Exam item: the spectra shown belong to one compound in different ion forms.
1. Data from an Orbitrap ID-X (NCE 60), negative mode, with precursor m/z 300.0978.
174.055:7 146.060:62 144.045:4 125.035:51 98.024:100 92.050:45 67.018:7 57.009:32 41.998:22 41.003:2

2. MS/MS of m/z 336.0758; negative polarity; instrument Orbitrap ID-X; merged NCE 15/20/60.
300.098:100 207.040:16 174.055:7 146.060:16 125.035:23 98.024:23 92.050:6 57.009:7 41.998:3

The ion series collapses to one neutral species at 301.1051 from 300.0978 as [M-H]-; 301.1064 from 336.0758 as [M+Cl]-.
Question: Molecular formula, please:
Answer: C15H15N3O4
Question: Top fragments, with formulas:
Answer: from the [M-H]- precursor, 146.060 C9H8NO-, 125.035 C5H5N2O2-, 98.024 C4H4NO2-, 92.050 C6H6N-, 57.009 CHN2O-
Question: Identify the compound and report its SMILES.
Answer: O=C(CCC(=O)Nc1ccccc1)NNC(=O)c1ccco1
